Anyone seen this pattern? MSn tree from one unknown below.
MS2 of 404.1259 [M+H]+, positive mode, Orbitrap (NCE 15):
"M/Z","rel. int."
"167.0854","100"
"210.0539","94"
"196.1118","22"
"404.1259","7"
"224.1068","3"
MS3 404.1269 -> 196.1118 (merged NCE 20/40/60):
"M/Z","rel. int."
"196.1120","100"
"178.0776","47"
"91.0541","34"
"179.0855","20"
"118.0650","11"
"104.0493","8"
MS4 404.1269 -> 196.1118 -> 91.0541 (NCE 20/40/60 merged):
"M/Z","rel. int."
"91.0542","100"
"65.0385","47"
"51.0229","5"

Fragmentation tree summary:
C22H19ClN5O+ -(C8H5ClN4O)-> C14H14N+ -(C7H7N)-> C7H7+
1. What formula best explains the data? C22H18ClN5O
2. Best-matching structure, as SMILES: O=C(NCc1nnnn1-c1ccc(Cl)cc1)C(c1ccccc1)c1ccccc1
